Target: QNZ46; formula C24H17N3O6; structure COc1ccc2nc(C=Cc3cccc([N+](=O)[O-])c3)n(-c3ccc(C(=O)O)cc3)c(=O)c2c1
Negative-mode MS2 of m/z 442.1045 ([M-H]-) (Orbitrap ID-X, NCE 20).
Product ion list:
442.1032; 100 <C24H16N3O6->
398.1132; 76 <C23H16N3O4->
383.0898; 62
368.1153; 19 <C23H16N2O3->
400.1039; 9
122.0245; 6 <C6H4NO2->
